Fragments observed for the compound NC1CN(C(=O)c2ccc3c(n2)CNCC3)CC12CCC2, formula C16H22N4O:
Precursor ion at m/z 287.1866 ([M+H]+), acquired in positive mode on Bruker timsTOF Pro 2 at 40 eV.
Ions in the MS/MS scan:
287.1878 5 C16H23N4O+
178.0981 4 C9H12N3O+
161.0715 13 C9H9N2O+
133.0764 100 C8H9N2+
131.0606 6 C8H7N2+
116.0502 5 C8H6N+
110.0968 12 C7H12N+
106.0653 6 C7H8N+
93.0702 5 C7H9+
91.0542 3 C7H7+
81.0703 7 C6H9+
79.0547 3 C6H7+
77.0388 5 C6H5+
CCS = 173.3
